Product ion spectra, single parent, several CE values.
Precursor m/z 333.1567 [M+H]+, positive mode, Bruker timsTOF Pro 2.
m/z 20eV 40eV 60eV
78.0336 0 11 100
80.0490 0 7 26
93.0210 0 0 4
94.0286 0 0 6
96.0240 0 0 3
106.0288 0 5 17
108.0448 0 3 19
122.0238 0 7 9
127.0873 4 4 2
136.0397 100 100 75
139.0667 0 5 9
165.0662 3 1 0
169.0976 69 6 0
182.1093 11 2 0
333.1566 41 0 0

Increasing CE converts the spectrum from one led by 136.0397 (C7H6NO2+) to one led by 78.0336 (C5H4N+).
Label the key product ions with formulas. 169.0976 C8H13N2O2+, 136.0397 C7H6NO2+, 108.0448 C6H6NO+, 106.0288 C6H4NO+, 80.0490 C5H6N+, 78.0336 C5H4N+. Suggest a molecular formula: C16H20N4O4. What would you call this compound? 4-(2-methoxypyridine-3-carbonyl)-2-[5-(propan-2-yl)-1,3,4-oxadiazol-2-yl]morpholine. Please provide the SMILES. COc1ncccc1C(=O)N1CCOC(c2nnc(C(C)C)o2)C1.
